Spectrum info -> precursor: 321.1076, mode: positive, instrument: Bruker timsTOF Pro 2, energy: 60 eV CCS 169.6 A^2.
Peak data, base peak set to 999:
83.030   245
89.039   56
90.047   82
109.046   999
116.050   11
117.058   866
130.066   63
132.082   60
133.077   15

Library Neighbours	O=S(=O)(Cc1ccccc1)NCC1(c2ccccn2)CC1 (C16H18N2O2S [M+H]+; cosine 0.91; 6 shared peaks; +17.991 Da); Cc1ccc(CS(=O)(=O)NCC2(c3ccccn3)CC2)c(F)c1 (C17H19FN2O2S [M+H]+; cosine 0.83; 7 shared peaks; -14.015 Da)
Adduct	[M+H]+
Neutral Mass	320.0995
Candidate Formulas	C13H18F2N2O3S (-0.9 ppm), C7H19F2N6O2PS (+2.3 ppm), C16H17FN2O2S (+2.6 ppm), C9H22Cl2N4O4 (-4.6 ppm), C9H17F4N4O2P (-6.9 ppm); 69 CHNOPSFCl formulas within 10 ppm
Formula	C16H17FN2O2S
Fragments	109.046 C7H6F+; 90.047 C7H6+
Smiles	O=S(=O)(Cc1cccc(F)c1)NCC1(c2ccccn2)CC1
